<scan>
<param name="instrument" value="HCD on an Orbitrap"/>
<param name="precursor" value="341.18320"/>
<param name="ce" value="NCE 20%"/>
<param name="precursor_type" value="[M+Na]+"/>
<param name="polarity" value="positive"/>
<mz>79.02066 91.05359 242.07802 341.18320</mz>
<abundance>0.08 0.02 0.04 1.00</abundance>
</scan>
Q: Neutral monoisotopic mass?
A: 318.1943
Q: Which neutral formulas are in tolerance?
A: C8H24F2N8O3 (+0.1 ppm), C16H28F2N2S (-0.5 ppm), C18H26N2O3 (-1.1 ppm); 10 CHNOPSFCl formulas within 5 ppm
Q: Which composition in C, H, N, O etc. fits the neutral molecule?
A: C18H26N2O3
Q: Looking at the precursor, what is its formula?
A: C18H26N2NaO3+
Q: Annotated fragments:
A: 242.07802 C12H13NNaO3+
Q: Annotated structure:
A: O=C(Nc1ccccc1OCC1CCCO1)NC1CCCCC1
